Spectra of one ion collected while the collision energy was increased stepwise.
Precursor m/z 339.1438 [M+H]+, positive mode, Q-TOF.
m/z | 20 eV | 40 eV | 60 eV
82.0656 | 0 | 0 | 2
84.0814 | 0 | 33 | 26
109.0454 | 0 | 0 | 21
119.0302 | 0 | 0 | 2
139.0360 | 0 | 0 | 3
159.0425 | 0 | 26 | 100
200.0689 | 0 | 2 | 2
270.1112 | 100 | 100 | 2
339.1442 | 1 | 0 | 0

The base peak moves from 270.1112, C14H15F3NO+, at the lowest energy to 159.0425, C8H6F3+, at the highest.
Peak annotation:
270.1112 C14H15F3NO+, 159.0425 C8H6F3+, 84.0814 C5H10N+
Composition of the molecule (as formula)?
C16H17F3N4O
Identify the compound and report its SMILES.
O=C(Cc1ccc(C(F)(F)F)cc1)N1CCCC1Cn1ccnn1
Can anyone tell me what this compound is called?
1-[(2S)-2-[(1H-1,2,3-triazol-1-yl)methyl]pyrrolidin-1-yl]-2-[4-(trifluoromethyl)phenyl]ethan-1-one
